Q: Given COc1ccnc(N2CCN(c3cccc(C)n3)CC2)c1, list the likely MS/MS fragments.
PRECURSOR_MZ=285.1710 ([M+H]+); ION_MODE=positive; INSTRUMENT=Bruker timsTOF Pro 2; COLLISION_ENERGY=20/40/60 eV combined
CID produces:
92.0505 (15), 93.0218 (4), 108.0561 (27), 119.0612 (2), 133.0769 (3), 135.0926 (58), 136.0645 (5), 151.0875 (100), 161.1085 (5), 177.1032 (9), 285.1716 (95)
